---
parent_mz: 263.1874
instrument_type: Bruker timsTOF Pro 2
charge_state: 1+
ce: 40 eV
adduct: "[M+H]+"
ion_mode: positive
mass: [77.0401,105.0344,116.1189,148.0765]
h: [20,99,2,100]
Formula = C14H22N4O
Fragments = 148.0765 C9H10NO+, 105.0344 C7H5O+, 77.0401 C6H5+
Smiles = CCC(C)NC(N)=NCCNC(=O)c1ccccc1
Name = N-[2-({amino[(butan-2-yl)amino]methylidene}amino)ethyl]benzamide
